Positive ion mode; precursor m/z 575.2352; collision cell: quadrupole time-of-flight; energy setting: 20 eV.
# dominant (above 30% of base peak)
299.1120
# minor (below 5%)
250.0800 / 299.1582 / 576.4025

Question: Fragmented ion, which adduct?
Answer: [2M+Na]+
Question: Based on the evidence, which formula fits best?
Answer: C13H16N4O3
